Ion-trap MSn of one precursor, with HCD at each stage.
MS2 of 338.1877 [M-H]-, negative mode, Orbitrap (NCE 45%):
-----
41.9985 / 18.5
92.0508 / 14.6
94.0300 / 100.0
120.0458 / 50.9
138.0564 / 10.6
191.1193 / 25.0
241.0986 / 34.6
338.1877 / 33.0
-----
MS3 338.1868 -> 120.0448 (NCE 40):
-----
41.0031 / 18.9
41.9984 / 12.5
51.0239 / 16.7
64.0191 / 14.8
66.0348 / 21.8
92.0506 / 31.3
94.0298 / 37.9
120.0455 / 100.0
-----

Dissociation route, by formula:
C20H24N3O2- -(C13H18N2O)-> C7H6NO-
FORMULA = C20H25N3O2
NAME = N-(4-ETHYLPHENYL)-6-OXO-1-[2-(PYRROLIDIN-1-YL)ETHYL]-1,6-DIHYDROPYRIDINE-3-CARBOXAMIDE
SMILES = CCc1ccc(NC(=O)c2ccc(=O)n(CCN3CCCC3)c2)cc1
